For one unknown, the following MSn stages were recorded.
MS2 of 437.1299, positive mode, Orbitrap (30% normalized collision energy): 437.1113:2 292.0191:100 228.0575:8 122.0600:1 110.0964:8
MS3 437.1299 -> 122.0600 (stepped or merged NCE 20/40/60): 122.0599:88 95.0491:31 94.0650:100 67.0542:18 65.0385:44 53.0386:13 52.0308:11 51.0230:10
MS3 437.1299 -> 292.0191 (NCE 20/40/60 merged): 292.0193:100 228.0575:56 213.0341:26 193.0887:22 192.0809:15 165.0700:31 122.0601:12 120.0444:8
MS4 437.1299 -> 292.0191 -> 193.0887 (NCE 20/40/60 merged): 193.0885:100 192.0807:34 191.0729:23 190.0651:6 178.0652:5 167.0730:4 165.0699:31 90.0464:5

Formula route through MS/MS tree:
C21H26ClN2O4S+ -(C7H15NO2)-> C14H11ClNO2S+ -(ClO2S)-> C14H11N+
Adduct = [M+H]+
Formula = C21H25ClN2O4S
Smiles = CN1c2ccccc2C(NCCCCCCC(=O)O)c2ccc(Cl)cc2S1(=O)=O
Name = Tianeptine
